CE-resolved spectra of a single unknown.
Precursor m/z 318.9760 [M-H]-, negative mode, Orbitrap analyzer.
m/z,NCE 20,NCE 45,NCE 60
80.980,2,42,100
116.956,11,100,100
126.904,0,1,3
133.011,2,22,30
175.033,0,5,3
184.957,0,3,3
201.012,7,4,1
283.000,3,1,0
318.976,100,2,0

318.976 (C14H8ClN2OS2-) dominates at low energy and 80.980 (C4HS-) at high energy.
{"fragments": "116.956 C4H2ClS-, 80.980 C4HS-", "formula": "C14H9ClN2OS2", "smiles": "O=C(Nc1nc(-c2ccccc2)cs1)c1ccc(Cl)s1"}
